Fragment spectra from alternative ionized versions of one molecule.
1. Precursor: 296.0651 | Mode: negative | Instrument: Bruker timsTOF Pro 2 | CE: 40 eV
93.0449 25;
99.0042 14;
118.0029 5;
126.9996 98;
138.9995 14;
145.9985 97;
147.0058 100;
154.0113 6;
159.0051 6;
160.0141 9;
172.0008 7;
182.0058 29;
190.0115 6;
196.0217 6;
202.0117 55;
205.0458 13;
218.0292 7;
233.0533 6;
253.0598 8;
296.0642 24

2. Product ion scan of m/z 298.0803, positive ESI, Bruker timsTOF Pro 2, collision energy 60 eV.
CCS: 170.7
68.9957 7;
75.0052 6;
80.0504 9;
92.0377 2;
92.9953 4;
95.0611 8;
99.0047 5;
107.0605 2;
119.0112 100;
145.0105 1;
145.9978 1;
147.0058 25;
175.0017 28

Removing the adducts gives 297.0724 from 296.0651 as [M-H]-; 297.0730 from 298.0803 as [M+H]+.
Q: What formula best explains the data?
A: C13H10F3N3O2
Q: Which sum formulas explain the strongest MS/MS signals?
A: from the [M-H]- precursor, 202.0117 C8H3F3NO2-; 182.0058 C8H2F2NO2-; 147.0058 C6H2F3O-; 145.9985 C6HF3O-; 126.9996 C6HF2O-
Q: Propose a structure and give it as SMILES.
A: O=C(c1cc(F)c(F)c(O)c1F)N1CCc2[nH]ncc2C1
